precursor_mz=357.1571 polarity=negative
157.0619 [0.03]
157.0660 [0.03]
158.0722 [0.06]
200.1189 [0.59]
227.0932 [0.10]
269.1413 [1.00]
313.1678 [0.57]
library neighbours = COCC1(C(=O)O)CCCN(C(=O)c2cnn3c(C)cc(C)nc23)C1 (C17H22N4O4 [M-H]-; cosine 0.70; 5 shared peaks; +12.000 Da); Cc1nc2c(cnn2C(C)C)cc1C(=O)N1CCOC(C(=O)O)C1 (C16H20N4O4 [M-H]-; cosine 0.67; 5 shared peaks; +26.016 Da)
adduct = [M-H]-
formula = C18H22N4O4
fragments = 313.1678 C17H21N4O2-, 269.1413 C15H17N4O-, 227.0932 C12H11N4O-, 200.1189 C12H14N3-, 158.0722 C9H8N3-
smiles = CC(C)n1ncc2c(C(=O)N3CCOC(C(=O)O)C3)cc(C3CC3)nc21
instrument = Bruker timsTOF Pro 2
collision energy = 40 eV
ccs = 192.1
